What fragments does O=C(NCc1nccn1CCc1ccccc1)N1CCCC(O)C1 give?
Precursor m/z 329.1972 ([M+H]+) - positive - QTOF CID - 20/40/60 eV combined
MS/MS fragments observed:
≤ 5 %: 77.0392 / 79.0547 / 102.0918 / 103.0550. 5–30 %: 185.1086 / 329.1983. > 30 %: 105.0705 / 228.1142.
